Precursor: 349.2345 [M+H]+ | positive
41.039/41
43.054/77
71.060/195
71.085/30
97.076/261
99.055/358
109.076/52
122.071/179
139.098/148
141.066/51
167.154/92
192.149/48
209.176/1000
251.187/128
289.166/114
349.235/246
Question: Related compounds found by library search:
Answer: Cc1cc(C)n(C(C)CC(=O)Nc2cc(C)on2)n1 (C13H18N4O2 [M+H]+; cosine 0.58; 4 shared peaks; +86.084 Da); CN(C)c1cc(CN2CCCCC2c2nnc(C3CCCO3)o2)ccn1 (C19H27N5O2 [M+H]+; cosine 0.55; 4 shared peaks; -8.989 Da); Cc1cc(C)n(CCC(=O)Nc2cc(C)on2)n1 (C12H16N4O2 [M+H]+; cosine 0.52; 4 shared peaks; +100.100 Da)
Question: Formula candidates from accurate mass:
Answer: C17H28N6O2 (-0.4 ppm), C22H30F2O (+2.2 ppm), C14H29FN6O3 (-3.7 ppm); 9 CHNOPSFCl formulas within 5 ppm
Question: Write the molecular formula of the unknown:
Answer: C17H28N6O2
Question: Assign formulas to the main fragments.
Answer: 209.176 C11H21N4+, 122.071 C6H8N3+, 99.055 C4H7N2O+, 97.076 C5H9N2+, 71.060 C3H7N2+
Question: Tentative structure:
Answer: CCCCCn1nc(C)c(C=NNC(=O)CC2NCCNC2=O)c1C
Question: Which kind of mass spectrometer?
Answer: Orbitrap ID-X, MSn scans merged into one pseudo-MS2
Question: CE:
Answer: stepped or merged NCE 20/30/40/60
